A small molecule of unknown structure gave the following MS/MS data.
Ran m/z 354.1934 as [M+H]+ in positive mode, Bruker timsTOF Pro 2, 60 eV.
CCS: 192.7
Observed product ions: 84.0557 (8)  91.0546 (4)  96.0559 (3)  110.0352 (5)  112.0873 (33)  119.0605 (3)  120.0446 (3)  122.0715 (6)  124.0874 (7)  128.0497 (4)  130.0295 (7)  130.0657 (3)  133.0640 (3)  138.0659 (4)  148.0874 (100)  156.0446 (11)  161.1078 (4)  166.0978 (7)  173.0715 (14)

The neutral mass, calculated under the [M+H]+ assumption, is 354.1934 - 1.0073 = 353.1861 Da.
My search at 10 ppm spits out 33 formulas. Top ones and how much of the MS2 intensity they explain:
C16H24FN5O3 -0.6 ppm, 95%
C17H28N3O3P -2.0 ppm, 95%
C19H23N5O2 +2.7 ppm, 100%
C14H24ClN9 +5.1 ppm, 100%
C16H27N5O2S -6.9 ppm, 95%
Same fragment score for C19H23N5O2 and C14H24ClN9; reported formula C19H23N5O2 (error +2.7 ppm, RDBE 11).
With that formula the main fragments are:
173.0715 C10H9N2O+, loss of C9H15N3O
156.0446 C10H6NO+, loss of C9H18N4O
148.0874 C8H10N3+, loss of C11H14N2O2
130.0295 C8H4NO+, loss of C11H20N4O
124.0874 C6H10N3+, loss of C13H14N2O2
112.0873 C5H10N3+, loss of C14H14N2O2
84.0557 C3H6N3+, loss of C16H18N2O2
The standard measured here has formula C19H23N5O2 and structure CCc1cc(NC(=O)CCc2nc(-c3ccc(C(C)C)cc3)no2)[nH]n1.
